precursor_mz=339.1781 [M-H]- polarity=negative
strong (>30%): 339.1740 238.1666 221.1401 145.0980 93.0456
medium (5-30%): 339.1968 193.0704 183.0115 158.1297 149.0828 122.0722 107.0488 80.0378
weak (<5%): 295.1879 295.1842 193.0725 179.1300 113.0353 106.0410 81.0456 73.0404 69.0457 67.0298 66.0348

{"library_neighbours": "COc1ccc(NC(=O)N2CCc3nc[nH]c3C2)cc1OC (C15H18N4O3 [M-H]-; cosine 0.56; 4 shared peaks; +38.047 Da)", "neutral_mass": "340.1859", "candidate_formulas": "C19H26F2O3 (+1.1 ppm), C14H24N6O4 (-1.5 ppm), C22H28OS (-2.1 ppm), C14H30ClFN4S (-2.9 ppm); 18 CHNOPSFCl formulas within 5 ppm", "formula": "C14H24N6O4", "class": "Carboxylic acids and derivatives / Amino acids, peptides, and analogues", "smiles": "N(C(=O)C(Cc1cnc[nH]1)NC(=O)CN)C(CCCCN)C(=O)O", "name": "Glycylhistidyllysine", "instrument": "Orbitrap ID-X, MSn scans merged into one pseudo-MS2", "collision_energy": "NCE 20/30/40/60 merged"}
